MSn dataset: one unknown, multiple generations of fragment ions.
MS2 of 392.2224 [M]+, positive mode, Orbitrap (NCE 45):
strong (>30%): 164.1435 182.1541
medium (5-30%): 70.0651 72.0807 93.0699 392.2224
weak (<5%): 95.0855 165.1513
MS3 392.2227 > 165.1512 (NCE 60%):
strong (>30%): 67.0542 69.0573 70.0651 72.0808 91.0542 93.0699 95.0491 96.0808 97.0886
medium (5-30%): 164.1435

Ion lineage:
C25H30NO3+ -(C14H11O3)-> C11H19N+
FORMULA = C25H30NO3+
CLASS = Diphenylmethanes
SMILES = O=C(OC1CC2CCC(C1)[N+]21CCCC1)C(O)(c1ccccc1)c1ccccc1
NAME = Trospium
